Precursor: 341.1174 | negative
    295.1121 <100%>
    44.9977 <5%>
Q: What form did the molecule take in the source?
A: [M+HCOO]-
Q: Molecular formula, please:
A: C14H20N2O3S
Q: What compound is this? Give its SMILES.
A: COC1(C(=O)Nc2csc(C(N)=O)c2)CCCCCC1
Q: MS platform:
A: Orbitrap ID-X
Q: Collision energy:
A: NCE 20%
